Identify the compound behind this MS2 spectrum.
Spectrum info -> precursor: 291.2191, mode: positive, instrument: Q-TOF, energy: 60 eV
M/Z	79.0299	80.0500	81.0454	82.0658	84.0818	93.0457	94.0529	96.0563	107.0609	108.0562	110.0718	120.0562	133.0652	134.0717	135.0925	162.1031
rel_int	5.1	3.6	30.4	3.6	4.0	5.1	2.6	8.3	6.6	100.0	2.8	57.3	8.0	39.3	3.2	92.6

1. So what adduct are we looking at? [M+H]+
2. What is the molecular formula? C16H26N4O
3. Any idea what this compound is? N,3-dimethyl-N-{[1-(pyridazin-3-yl)pyrrolidin-2-yl]methyl}pentanamide
4. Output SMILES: CCC(C)CC(=O)N(C)CC1CCCN1c1cccnn1
